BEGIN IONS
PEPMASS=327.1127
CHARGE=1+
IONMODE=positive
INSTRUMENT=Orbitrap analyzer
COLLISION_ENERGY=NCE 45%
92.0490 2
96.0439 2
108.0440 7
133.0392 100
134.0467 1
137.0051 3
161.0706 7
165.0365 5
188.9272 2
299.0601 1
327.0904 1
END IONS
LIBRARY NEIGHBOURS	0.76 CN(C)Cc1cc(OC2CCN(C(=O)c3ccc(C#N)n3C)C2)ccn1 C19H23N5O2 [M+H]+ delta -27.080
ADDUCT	[M+Na]+
CANDIDATE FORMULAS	C13H18F2N2O4 (+0.1 ppm), C11H21ClN6S (-0.7 ppm), C11H20F4N2OS (+0.8 ppm), C16H20N2O2S (-3.5 ppm), C10H19F3N2O5 (-3.7 ppm); 21 CHNOPSFCl formulas within 5 ppm
FORMULA	C16H20N2O2S
RDBE	8
